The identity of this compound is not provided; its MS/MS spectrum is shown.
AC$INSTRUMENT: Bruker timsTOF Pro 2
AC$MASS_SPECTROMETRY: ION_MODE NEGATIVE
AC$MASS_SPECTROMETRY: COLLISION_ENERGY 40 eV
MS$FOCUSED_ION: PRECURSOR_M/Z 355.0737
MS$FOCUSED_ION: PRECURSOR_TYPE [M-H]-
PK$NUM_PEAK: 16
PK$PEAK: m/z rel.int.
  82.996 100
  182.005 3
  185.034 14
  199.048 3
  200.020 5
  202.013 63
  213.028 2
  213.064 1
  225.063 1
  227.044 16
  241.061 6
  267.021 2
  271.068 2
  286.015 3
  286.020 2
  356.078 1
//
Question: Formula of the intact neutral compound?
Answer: C16H15F3N2O2S
Question: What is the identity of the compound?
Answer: N-[2-(morpholin-4-yl)-5-(trifluoromethyl)phenyl]thiophene-2-carboxamide
Question: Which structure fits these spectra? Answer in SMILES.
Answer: O=C(Nc1cc(C(F)(F)F)ccc1N1CCOCC1)c1cccs1
